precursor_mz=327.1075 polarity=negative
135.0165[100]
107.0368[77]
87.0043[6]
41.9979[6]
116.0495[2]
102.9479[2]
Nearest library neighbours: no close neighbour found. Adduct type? [M-H]-. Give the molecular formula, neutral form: C14H15F3N4O2. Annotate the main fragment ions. 41.9979 CNO-. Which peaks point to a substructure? 41.9979 = cyanate. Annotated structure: COc1cccc(NC(=O)NCCn2ccc(C(F)(F)F)n2)c1. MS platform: Orbitrap ID-X. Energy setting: 60% (normalized).
